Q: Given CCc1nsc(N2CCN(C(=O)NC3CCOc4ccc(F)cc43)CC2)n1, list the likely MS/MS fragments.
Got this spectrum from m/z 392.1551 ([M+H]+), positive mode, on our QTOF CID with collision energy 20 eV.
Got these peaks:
- INTENSE (30-100%): 151.0562 [C9H8FO+], 242.1077
- MODERATE (5-30%): 199.1021, 392.1557 [C18H23FN5O2S+]
- FAINT (0-5%): 123.0616 [C8H8F+], 225.0817
Collision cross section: 185.0
